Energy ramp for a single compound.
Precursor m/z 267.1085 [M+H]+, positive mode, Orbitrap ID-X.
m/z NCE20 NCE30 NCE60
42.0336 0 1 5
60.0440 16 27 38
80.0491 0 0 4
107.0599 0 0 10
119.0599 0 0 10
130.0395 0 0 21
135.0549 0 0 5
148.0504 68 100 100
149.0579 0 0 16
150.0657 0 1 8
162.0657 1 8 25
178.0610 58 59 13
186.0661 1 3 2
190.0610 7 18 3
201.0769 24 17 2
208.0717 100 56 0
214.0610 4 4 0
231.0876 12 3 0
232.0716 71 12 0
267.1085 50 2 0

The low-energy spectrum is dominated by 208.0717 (C9H10N3O3+), the high-energy spectrum by 148.0504 (C7H6N3O+).
Fragments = 232.0716 C11H10N3O3+, 231.0876 C11H11N4O2+, 208.0717 C9H10N3O3+, 201.0769 C10H9N4O+, 190.0610 C9H8N3O2+, 178.0610 C8H8N3O2+, 162.0657 C8H8N3O+, 149.0579 C7H7N3O+
Formula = C11H14N4O4
Class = Organoheterocyclic compounds / Pyrrolopyrimidines
Name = Forodesine
Smiles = O=c1nc[nH]c2c(C3NC(CO)C(O)C3O)c[nH]c12
